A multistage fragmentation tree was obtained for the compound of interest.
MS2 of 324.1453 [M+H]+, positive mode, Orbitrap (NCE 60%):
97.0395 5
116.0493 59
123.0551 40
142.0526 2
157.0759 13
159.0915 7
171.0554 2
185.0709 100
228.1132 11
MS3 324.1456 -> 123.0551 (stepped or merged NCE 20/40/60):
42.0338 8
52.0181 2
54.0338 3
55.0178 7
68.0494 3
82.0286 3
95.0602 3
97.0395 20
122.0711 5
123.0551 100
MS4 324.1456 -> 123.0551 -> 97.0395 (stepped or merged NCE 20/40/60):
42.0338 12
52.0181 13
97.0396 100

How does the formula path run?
C17H18N5O2+ -(C11H11N3O)-> C6H7N2O+ -(C2H2)-> C4H5N2O+
formula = C17H17N5O2
smiles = Cn1nc(-c2ccccc2)cc1C(=O)NCCn1ncccc1=O
